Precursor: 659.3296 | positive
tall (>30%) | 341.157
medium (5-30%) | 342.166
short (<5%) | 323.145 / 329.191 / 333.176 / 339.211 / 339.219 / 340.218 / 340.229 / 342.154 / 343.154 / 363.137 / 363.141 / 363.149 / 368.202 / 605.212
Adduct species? [2M+Na]+. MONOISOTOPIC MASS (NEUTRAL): 318.1692. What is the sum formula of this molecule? C16H22N4O3. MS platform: Bruker timsTOF Pro 2. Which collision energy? 20 eV. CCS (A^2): 247.0.
